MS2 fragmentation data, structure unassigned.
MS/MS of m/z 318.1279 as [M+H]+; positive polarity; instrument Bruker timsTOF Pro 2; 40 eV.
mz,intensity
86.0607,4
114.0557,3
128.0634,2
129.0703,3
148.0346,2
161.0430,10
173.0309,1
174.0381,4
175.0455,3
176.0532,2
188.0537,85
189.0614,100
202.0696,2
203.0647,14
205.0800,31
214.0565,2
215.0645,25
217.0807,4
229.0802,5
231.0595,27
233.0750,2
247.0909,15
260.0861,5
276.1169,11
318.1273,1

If [M+H]+ is correct, the neutral compound is 318.1279 - 1.0073 = 317.1206 Da.
Filtering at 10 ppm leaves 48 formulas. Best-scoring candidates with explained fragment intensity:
C10H18F3N3O5 +2.4 ppm, 98%
C16H19N3O2S +2.6 ppm, 99%
C9H22ClFN5O2P +7.1 ppm, 93%
C9H16FN9OS +7.5 ppm, 99%
NOTE: C16H19N3O2S and C9H16FN9OS tie on coverage -> reporting C16H19N3O2S (+2.6 ppm, RDBE 9)
Peak-by-peak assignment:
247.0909 C13H15N2OS+, loss of C3H5NO
231.0595 C12H11N2OS+, loss of C4H9NO
215.0645 C12H11N2S+, loss of C4H9NO2
205.0800 C11H13N2S+, loss of C5H7NO2
203.0647 C11H11N2S+, loss of C5H9NO2
189.0614 C11H11NS+, loss of C5H9N2O2
188.0537 C11H10NS+, loss of C5H10N2O2
Pieces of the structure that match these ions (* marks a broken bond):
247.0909 *CC(=O)NCc1ccc(-c2scnc2C)cc1
231.0595 *C(=O)NCc1ccc(-c2scnc2C)cc1
205.0800 *NCc1ccc(-c2scnc2C)cc1
203.0647 *NCc1ccc(-c2scnc2C)cc1
Structure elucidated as CC(=O)N(C)CC(=O)NCc1ccc(-c2scnc2C)cc1; its formula is C16H19N3O2S.
